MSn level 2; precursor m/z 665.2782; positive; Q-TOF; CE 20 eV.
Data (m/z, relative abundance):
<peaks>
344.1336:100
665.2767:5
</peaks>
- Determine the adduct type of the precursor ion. [2M+Na]+
- what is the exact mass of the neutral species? 321.1437
- Write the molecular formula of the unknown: C14H19N5O4
- Index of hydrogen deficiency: 8
